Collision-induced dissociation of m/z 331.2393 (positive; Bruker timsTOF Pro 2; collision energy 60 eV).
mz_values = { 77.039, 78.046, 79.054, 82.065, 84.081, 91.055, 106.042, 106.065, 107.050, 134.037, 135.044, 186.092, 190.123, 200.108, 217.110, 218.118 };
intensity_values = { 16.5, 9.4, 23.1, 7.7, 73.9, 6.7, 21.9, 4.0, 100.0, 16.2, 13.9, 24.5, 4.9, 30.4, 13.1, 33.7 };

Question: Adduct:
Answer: [M+H]+
Question: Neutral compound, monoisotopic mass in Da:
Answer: 330.2307
Question: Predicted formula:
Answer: C20H30N2O2
Question: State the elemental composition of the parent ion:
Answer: C20H31N2O2+
Question: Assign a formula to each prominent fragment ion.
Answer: 218.118 C13H16NO2+; 200.108 C13H14NO+; 186.092 C12H12NO+; 107.050 C7H7O+; 84.081 C5H10N+
Question: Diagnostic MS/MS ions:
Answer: 77.039 = phenyl
Question: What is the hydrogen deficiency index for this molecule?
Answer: 7
Question: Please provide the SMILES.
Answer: CC(C)Oc1ccccc1CC(=O)N1CCCC1CN1CCCC1
Question: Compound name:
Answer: 2-[2-(propan-2-yloxy)phenyl]-1-{2-[(pyrrolidin-1-yl)methyl]pyrrolidin-1-yl}ethan-1-one
